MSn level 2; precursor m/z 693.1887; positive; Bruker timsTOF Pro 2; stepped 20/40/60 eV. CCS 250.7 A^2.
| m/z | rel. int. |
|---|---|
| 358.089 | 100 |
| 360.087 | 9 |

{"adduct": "[2M+Na]+", "formula": "C17H18FNO3S", "precursor_ion": "C34H36F2N2NaO6S2+"}
